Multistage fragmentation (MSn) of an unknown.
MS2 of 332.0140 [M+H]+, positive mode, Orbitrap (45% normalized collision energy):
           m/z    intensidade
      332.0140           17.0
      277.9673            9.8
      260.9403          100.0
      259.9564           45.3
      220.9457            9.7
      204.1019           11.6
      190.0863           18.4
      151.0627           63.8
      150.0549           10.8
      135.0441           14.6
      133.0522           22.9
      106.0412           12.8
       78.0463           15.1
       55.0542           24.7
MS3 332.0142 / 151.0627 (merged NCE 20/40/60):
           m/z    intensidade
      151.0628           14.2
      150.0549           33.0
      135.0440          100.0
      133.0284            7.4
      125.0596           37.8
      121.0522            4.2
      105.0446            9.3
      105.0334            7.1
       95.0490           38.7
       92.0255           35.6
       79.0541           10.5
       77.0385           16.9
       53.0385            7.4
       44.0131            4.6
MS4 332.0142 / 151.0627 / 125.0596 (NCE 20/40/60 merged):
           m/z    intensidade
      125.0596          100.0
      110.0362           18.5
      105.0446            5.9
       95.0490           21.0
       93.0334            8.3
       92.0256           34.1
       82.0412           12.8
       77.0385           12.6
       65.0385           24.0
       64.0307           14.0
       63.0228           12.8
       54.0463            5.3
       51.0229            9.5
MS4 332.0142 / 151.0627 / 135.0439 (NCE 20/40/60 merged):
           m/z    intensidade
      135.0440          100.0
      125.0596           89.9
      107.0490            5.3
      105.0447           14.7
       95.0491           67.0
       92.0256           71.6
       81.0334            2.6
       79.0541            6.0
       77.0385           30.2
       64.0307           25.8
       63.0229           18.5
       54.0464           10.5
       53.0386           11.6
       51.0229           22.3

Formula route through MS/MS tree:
C12H15INO2+, minus C4H6I gives C8H9NO2+, minus CN gives C7H9O2+
C12H15INO2+, minus C4H6I gives C8H9NO2+, minus H2N gives C8H7O2+
Q: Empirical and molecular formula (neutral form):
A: C12H14INO2
Q: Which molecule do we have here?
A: 2-(2-iodo-3-methoxyphenyl)-4,4-dimethyl-4,5-dihydro-1,3-oxazole
Q: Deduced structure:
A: COc1cccc(C2=NC(C)(C)CO2)c1I
